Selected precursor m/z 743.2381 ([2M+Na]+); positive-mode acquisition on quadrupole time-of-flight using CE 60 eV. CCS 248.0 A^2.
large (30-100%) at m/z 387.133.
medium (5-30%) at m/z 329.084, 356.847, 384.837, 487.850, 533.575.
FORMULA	C19H21ClN2O3
